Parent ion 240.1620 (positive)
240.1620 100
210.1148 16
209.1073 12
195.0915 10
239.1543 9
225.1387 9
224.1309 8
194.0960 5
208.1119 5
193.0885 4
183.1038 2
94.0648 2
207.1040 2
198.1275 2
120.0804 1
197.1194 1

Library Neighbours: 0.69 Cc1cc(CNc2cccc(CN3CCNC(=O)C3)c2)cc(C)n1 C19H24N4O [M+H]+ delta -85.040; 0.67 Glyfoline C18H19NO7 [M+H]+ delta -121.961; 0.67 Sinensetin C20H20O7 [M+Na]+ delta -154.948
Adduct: [M]+
Candidate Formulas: C16H20N2 (-0.4 ppm), C6H18F2N8 (+1.2 ppm)
Formula: C16H20N2
Precursor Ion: C16H20N2+
Class: Benzene and substituted derivatives / Biphenyls and derivatives
Groups: aniline nitrogen; benzene ring
Smiles: Cc1cc(-c2cc(C)c(N)c(C)c2)cc(C)c1N
Name: 3,3',5,5'-Tetramethylbenzidine
Instrument: Orbitrap ID-X
Collision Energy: merged NCE 20/60/75
